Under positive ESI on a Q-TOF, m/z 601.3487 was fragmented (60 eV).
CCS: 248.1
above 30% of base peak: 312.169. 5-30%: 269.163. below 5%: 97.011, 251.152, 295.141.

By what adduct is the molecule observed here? [2M+Na]+. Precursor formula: C32H46N6NaO4+. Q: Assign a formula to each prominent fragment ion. 312.169 C16H23N3NaO2+, 269.163 C15H22N2NaO+. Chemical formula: C16H23N3O2. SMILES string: CCc1ccc(C(=O)N2CCCCC2CNC(N)=O)cc1.
